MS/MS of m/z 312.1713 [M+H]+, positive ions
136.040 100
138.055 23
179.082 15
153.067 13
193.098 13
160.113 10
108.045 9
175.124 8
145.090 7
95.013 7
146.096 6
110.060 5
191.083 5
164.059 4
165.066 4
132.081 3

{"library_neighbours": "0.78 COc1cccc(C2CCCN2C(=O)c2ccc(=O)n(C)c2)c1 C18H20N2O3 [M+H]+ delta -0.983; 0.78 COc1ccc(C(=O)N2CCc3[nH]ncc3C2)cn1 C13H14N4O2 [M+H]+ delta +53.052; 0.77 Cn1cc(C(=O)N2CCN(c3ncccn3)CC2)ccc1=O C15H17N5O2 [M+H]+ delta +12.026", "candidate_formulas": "C11H21N9S (-0.1 ppm), C13H24F3N3S (-0.9 ppm), C18H21N3O2 (+2.1 ppm), C14H27ClFNO3 (-7.5 ppm), C13H19F2N7 (-9.6 ppm); 26 CHNOPSFCl formulas within 10 ppm", "formula": "C18H21N3O2", "fragments": "193.098 C10H13N2O2+; 179.082 C9H11N2O2+; 175.124 C11H15N2+; 160.113 C11H14N+; 153.067 C7H9N2O2+; 138.055 C7H8NO2+; 136.040 C7H6NO2+; 108.045 C6H6NO+", "name": "5-(1,3-dimethyl-2,3,4,5-tetrahydro-1H-1,4-benzodiazepine-4-carbonyl)-1-methyl-1,2-dihydropyridin-2-one", "smiles": "CC1CN(C)c2ccccc2CN1C(=O)c1ccc(=O)n(C)c1", "instrument": "Bruker timsTOF Pro 2", "collision_energy": "40 eV", "ccs": "172.9"}
